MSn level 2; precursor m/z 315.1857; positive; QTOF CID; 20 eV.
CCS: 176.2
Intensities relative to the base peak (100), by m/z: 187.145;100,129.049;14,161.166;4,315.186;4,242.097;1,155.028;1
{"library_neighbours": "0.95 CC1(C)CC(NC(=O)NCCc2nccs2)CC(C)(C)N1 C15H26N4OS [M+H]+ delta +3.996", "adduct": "[M+H]+", "neutral_mass": "314.1776", "candidate_formulas": "C14H26N4O2S (+2.5 ppm), C15H27N2O3P (+7.9 ppm), C11H22N8O3 (-9.7 ppm); 22 CHNOPSFCl formulas within 10 ppm", "formula": "C14H26N4O2S", "fragments": "187.145 C9H19N2O2+, 161.166 C8H21N2O+, 129.049 C5H9N2S+", "smiles": "CCN(CC)CCC(CO)NC(=O)Nc1nc(C)c(C)s1", "name": "3-[4-(diethylamino)-1-hydroxybutan-2-yl]-1-(4,5-dimethyl-1,3-thiazol-2-yl)urea"}
